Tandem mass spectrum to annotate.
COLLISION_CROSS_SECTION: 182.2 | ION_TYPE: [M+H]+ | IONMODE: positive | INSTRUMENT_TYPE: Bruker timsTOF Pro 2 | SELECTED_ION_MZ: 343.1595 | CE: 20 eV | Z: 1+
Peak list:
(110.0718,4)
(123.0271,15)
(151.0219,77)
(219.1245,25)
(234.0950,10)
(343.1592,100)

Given [M+H]+, one obtains M = 343.1595 - 1.0073 = 342.1522 Da.
Mass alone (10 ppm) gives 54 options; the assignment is C18H22N4OS, error +2.3 ppm, RDBE 10.
Which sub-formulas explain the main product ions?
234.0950 C13H16NOS+, loss of C5H7N3
219.1245 C11H15N4O+, loss of C7H8S
151.0219 C8H7OS+, loss of C10H16N4
123.0271 C7H7S+, loss of C11H16N4O
110.0718 C5H8N3+, loss of C13H15NOS
Observed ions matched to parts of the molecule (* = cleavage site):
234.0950 *C1CCN(C(=O)c2sccc2C2CC2)CC1
219.1245 *C(=O)N1CCC(N(C)c2cccnn2)CC1
151.0219 *C(=O)c1sccc1C1CC1
123.0271 *c1sccc1C1CC1
Top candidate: N-[1-(3-cyclopropylthiophene-2-carbonyl)piperidin-4-yl]-N-methylpyridazin-3-amine, C18H22N4OS, SMILES CN(c1cccnn1)C1CCN(C(=O)c2sccc2C2CC2)CC1
